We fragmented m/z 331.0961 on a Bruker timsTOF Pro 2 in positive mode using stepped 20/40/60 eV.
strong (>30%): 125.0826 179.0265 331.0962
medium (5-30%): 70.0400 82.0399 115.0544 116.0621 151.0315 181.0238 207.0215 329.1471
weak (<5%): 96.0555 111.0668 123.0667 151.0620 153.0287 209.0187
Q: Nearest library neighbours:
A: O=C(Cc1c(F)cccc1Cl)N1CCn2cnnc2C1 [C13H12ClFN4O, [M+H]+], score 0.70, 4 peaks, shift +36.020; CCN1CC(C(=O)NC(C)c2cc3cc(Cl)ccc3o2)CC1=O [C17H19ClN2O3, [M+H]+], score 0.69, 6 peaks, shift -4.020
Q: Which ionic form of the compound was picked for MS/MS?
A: [M+H]+
Q: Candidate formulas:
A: C16H15ClN4O2 (+1.4 ppm), C11H20FO8P (+2.5 ppm), C10H16F6O5 (-4.1 ppm), C11H15FN6O3S (-6.7 ppm); 82 CHNOPSFCl formulas within 10 ppm
Q: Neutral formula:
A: C16H15ClN4O2
Q: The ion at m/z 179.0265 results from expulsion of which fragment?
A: C6H8N4O
Q: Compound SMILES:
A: C1Cn2cnnc2CN1C(=O)Cc1coc2c(C)c(Cl)ccc12
